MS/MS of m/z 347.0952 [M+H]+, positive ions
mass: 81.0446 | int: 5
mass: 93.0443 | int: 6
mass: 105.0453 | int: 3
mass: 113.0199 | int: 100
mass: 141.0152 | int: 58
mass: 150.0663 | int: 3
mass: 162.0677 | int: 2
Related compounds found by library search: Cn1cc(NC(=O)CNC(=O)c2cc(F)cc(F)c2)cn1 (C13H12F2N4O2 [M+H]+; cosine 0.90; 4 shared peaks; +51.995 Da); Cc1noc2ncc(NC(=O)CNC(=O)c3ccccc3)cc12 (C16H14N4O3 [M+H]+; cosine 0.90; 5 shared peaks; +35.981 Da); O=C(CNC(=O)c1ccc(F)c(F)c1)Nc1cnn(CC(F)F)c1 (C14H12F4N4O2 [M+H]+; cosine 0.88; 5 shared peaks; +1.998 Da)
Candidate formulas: C16H12F2N4O3 (+0.5 ppm), C9H18ClF2N6O2P (-1.8 ppm), C17H19N2O2PS (-7.4 ppm), C13H22Cl2F2N2S (+8.8 ppm); 104 CHNOPSFCl formulas within 10 ppm
Empirical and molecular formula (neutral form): C16H12F2N4O3
Determine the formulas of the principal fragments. 150.0663 C7H8N3O+, 141.0152 C7H3F2O+, 113.0199 C6H3F2+, 93.0443 C5H5N2+
To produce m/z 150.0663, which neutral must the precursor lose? C9H5F2NO2
Substructures: amide; benzene ring; pyridine; aryl fluoride
Compound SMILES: Cc1noc2ncc(NC(=O)CNC(=O)c3cc(F)cc(F)c3)cc12
Which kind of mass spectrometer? Bruker timsTOF Pro 2
Collision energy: 60 eV
CCS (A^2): 183.9
